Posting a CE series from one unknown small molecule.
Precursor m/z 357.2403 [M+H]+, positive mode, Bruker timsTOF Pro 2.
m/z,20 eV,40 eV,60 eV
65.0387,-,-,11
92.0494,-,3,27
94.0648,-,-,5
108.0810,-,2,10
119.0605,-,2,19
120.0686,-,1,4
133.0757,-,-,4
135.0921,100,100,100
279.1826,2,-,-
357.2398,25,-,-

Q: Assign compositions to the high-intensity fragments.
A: 135.0921 C8H11N2+, 119.0605 C7H7N2+, 92.0494 C6H6N+
Q: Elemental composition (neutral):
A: C19H28N6O
Q: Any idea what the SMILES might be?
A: CCN1C(=O)CC(CNCc2cnccc2N(C)C)C1c1nccn1C
